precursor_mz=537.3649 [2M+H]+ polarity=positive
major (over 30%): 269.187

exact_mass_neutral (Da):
268.1787
Formula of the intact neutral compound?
C14H24N2O3
Instrument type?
Bruker timsTOF Pro 2
Energy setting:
20 eV
Collision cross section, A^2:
246.6
